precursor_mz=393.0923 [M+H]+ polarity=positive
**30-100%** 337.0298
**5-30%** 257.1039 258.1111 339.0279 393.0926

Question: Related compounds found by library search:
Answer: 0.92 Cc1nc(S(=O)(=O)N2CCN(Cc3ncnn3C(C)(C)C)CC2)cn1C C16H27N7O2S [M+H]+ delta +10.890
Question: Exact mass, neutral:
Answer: 392.0848
Question: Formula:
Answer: C17H21BrN4O2
Question: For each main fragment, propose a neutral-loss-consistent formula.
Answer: 337.0298 C13H14BrN4O2+, 258.1111 C13H14N4O2+, 257.1039 C13H13N4O2+
Question: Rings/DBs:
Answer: 9
Question: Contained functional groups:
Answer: amide, benzene ring, aryl bromide
Question: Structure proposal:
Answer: Cc1cc2c(cc1Br)N(C(=O)c1ncn(C(C)(C)C)n1)CC(C)O2
Question: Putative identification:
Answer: 6-bromo-4-(1-tert-butyl-1H-1,2,4-triazole-3-carbonyl)-2,7-dimethyl-3,4-dihydro-2H-1,4-benzoxazine
Question: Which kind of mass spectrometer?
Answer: Bruker timsTOF Pro 2
Question: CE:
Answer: 20 eV
Question: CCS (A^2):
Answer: 182.9
